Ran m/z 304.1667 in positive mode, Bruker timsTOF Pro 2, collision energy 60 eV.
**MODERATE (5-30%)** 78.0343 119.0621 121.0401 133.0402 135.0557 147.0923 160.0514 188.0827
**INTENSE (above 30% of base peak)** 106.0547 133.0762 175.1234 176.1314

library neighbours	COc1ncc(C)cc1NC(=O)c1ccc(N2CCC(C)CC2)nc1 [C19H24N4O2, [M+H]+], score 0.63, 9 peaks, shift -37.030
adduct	[M+H]+
candidate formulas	C16H21N3O3 (+3.7 ppm), C13H25ClF3NO (+5.8 ppm), C16H24ClF2N (+9.5 ppm), C21H21NO (-9.5 ppm); 22 CHNOPSFCl formulas within 10 ppm
formula	C16H21N3O3
precursor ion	C16H22N3O3+
smiles	O=C(NC1(C(=O)O)CC1)c1ccc(N2CCCCCC2)nc1
